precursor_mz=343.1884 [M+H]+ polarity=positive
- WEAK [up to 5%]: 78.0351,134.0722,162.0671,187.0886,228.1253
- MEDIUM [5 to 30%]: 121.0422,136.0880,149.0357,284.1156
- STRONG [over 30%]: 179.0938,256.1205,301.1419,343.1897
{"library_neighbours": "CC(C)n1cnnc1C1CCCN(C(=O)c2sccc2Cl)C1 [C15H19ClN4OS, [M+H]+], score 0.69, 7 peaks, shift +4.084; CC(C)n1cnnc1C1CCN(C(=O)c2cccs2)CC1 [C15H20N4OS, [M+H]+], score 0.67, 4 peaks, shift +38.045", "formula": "C17H22N6O2", "fragments": "301.1419 C14H17N6O2+, 256.1205 C13H14N5O+, 179.0938 C8H11N4O+", "neutral_losses": "C3H6 (propene) to 301.1419", "groups": "amide, pyridine, piperidine", "smiles": "CC(C)n1cnnc1C1CCCN(C(=O)c2ccc(C(N)=O)nc2)C1", "instrument": "Bruker timsTOF Pro 2", "collision_energy": "stepped 20/40/60 eV", "ccs": "187.1"}
